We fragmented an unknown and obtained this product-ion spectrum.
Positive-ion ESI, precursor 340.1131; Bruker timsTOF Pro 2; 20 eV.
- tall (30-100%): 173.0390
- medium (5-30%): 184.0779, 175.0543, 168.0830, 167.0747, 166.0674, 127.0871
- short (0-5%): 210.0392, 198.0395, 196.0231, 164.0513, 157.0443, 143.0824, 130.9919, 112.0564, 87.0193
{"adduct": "[M+H]+", "formula": "C15H18FN3O3S", "smiles": "CC(C)c1noc(CS(=O)C(C)C(=O)Nc2cccc(F)c2)n1", "name": "N-(3-fluorophenyl)-2-{[3-(propan-2-yl)-1,2,4-oxadiazol-5-yl]methanesulfinyl}propanamide"}
